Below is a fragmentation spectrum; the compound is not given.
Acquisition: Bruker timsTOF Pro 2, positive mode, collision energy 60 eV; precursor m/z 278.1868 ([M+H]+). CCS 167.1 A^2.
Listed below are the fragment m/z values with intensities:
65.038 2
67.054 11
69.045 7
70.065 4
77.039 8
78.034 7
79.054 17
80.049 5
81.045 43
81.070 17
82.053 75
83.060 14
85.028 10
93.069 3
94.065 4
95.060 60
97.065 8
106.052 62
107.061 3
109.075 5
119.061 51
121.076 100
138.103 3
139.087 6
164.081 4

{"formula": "C15H23N3O2", "smiles": "n1ccn2c1CCC(NC(=O)CCC1CCCCO1)C2", "name": "N-{5H,6H,7H,8H-imidazo[1,2-a]pyridin-6-yl}-3-(oxan-2-yl)propanamide"}
